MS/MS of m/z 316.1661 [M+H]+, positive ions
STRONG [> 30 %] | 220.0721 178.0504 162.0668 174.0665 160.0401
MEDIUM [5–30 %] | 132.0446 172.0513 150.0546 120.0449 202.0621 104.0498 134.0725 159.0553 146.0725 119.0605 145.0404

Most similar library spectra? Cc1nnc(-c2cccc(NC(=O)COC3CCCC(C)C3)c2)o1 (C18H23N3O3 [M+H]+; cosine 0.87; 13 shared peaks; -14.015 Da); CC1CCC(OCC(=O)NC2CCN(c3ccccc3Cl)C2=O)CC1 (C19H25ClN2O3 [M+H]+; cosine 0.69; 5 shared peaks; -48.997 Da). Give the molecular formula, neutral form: C17H21N3O3. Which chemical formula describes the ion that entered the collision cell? C17H22N3O3+. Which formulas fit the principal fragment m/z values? 220.0721 C10H10N3O3+; 174.0665 C9H8N3O+; 172.0513 C9H6N3O+; 162.0668 C8H8N3O+; 160.0401 C9H6NO2+; 150.0546 C8H8NO2+; 132.0446 C8H6NO+; 120.0449 C7H6NO+. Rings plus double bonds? 9. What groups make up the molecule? amide, benzene ring. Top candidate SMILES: CC1CCCC(OCC(=O)Nc2cccc(-c3nnco3)c2)C1. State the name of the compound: 2-[(3-methylcyclohexyl)oxy]-N-[3-(1,3,4-oxadiazol-2-yl)phenyl]acetamide. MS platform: Bruker timsTOF Pro 2. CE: 40 eV. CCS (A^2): 173.5.
